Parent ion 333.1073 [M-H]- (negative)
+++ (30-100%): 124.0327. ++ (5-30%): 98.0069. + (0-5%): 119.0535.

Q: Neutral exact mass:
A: 334.1151
Q: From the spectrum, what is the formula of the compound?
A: C17H19FN2O2S
Q: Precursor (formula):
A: C17H18FN2O2S-
Q: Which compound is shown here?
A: N-[cyclopropyl(4-methyl-1,3-thiazol-2-yl)methyl]-2-(3-fluoro-4-methoxyphenyl)acetamide
Q: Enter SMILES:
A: COc1ccc(CC(=O)NC(c2nc(C)cs2)C2CC2)cc1F
Q: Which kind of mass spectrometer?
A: Bruker timsTOF Pro 2
Q: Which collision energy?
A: 40 eV
Q: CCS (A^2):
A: 182.5
